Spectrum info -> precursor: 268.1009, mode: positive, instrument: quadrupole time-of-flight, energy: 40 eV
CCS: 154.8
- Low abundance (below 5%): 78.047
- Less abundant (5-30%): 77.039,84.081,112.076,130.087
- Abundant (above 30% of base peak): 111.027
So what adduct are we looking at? [M+H]+. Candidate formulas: C11H11F2N5O (+1.7 ppm), C13H17NO3S (+2.7 ppm), C7H18N5O2PS (+6.5 ppm), C11H14FN5S (-6.6 ppm), C10H15F2NO5 (+6.7 ppm); 17 CHNOPSFCl formulas within 10 ppm. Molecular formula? C13H17NO3S. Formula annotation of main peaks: 130.087 C6H12NO2+; 112.076 C6H10NO+; 111.027 C6H7S+; 84.081 C5H10N+; 77.039 C6H5+. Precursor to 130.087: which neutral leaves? C7H6OS. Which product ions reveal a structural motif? 84.081 = tetrahydropyridinium (piperidine type). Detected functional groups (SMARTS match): carboxylic acid, amide, piperidine, thiophene. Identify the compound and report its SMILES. CC(C(=O)N1CCCC(C(=O)O)C1)c1cccs1.
